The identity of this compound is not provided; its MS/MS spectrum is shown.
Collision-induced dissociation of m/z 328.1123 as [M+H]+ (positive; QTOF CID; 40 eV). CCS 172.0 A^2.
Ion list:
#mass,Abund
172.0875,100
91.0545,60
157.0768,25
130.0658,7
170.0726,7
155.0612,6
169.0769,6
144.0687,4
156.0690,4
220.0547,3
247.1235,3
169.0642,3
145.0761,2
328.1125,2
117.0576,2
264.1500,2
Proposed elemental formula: C17H17N3O2S
What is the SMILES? O=S(=O)(Cc1ccccc1)NCc1ccccc1-n1ccnc1
